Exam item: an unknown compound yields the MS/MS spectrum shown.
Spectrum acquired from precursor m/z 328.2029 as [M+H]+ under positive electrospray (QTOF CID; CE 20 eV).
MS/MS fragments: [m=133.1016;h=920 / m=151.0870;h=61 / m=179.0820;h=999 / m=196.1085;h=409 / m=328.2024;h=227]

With [M+H]+ as the ion type, we get M = 328.2029 - 1.0073 = 327.1956.
My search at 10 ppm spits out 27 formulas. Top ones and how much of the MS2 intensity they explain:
C12H25N9S +0.8 ppm, 100%
C19H25N3O2 +2.9 ppm, 100%
C14H26ClN7 +5.5 ppm, 100%
No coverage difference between C19H25N3O2 and C12H25N9S was observed; formula = C19H25N3O2 (+2.9 ppm, RDBE 9).
Reading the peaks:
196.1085 C9H14N3O2+, loss of C10H12
179.0820 C9H11N2O2+, loss of C10H15N
151.0870 C8H11N2O+, loss of C11H15NO
133.1016 C10H13+, loss of C9H13N3O2
Substructure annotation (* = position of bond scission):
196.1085 *NC(=O)c1cn(C)nc1C1CCOC1
179.0820 *C(=O)c1cn(C)nc1C1CCOC1
151.0870 *c1cn(C)nc1C1CCOC1
133.1016 *C(C)c1cccc(C)c1C
Which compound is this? N-[1-(2,3-dimethylphenyl)ethyl]-1-methyl-3-(oxolan-3-yl)-1H-pyrazole-4-carboxamide, C19H25N3O2, SMILES O=C(NC(C)c1cccc(C)c1C)c1cn(C)nc1C1CCOC1.
